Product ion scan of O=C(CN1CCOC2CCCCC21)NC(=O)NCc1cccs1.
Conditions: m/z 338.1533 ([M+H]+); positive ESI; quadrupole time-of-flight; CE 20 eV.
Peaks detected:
154.123 / 6 = C9H16NO+ | 199.145 / 16 = C10H19N2O2+ | 225.124 / 100 = C11H17N2O3+ | 338.154 / 19 = C16H24N3O3S+
CCS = 182.8
